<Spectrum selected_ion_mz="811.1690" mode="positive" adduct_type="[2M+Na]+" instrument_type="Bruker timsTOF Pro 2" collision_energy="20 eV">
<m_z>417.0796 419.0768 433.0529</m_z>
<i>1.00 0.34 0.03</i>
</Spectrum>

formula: C19H17ClF2N2O3
